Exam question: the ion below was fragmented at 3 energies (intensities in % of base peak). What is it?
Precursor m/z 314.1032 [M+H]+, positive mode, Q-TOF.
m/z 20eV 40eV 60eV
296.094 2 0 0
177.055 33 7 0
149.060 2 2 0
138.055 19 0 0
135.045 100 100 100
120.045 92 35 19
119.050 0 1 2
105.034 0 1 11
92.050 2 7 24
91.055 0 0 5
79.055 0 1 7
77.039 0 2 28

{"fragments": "177.055 C10H9O3+; 138.055 C7H8NO2+; 135.045 C8H7O2+; 120.045 C7H6NO+; 105.034 C7H5O+; 92.050 C6H6N+; 77.039 C6H5+", "formula": "C17H15NO5", "smiles": "O=C(CCc1ccc2c(c1)OCO2)Nc1ccccc1C(=O)O"}
